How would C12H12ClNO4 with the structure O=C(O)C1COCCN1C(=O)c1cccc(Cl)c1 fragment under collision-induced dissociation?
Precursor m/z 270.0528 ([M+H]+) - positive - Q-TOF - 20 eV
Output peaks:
138.996 100
224.048 12
111.001 10
86.061 4
270.052 2
